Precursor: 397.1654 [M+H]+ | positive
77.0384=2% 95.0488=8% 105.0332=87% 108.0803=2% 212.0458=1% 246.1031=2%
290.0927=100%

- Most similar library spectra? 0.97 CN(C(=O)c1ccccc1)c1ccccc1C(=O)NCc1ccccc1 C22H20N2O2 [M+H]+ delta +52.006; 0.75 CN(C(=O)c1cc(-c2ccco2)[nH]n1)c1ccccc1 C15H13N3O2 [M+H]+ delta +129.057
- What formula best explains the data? C24H20N4O2
- Formula, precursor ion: C24H21N4O2+
- Annotate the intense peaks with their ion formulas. 290.0927 C17H12N3O2+, 105.0332 C7H5O+
- Diagnostic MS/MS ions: 105.0332 = benzoyl
- Annotated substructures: amide, benzene ring, pyrazole
- Best-matching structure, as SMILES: Cc1ccccc1NC(=O)c1cnn(-c2ccccc2)c1NC(=O)c1ccccc1
- Instrument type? Orbitrap ID-X
- Which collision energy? NCE 15/20/60 merged
